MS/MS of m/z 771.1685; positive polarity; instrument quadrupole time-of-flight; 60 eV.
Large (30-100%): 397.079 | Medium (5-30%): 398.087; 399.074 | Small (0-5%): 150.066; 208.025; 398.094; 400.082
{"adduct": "[2M+Na]+", "neutral_mass": "374.0901", "formula": "C19H16F2N2O2S"}
